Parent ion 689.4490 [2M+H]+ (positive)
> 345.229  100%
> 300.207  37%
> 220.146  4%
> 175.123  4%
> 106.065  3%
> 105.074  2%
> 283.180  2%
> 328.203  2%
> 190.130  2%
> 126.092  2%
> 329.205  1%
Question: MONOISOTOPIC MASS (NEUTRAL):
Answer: 344.2212
Question: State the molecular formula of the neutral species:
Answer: C19H28N4O2
Question: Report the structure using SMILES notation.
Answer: c1cc(CN2CCCC2C(N)=O)cc(NC(=O)C2CCCC(N)C2)c1
Question: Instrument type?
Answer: Bruker timsTOF Pro 2
Question: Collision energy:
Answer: stepped 20/40/60 eV
Question: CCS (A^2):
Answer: 257.9
